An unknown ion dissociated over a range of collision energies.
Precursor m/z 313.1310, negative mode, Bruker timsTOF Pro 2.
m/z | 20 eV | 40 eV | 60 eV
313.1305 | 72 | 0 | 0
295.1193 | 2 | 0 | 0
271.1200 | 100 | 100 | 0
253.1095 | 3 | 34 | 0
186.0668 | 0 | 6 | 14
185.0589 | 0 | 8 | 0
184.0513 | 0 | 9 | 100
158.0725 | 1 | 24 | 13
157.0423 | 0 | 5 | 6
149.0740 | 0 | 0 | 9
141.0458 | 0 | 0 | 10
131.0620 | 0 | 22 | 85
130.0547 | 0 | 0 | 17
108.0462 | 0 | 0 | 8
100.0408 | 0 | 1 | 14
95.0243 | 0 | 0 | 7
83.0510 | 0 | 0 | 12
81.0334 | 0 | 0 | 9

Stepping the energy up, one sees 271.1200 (C14H15N4O2-) lose its lead to 184.0513 (C10H6N3O-).
Adduct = [M-H]-
Formula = C16H18N4O3
Smiles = CC(=O)N1CC(O)CC1C(=O)Nc1cnn(-c2ccccc2)c1
Name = (2R,4R)-1-acetyl-4-hydroxy-N-(1-phenyl-1H-pyrazol-4-yl)pyrrolidine-2-carboxamide
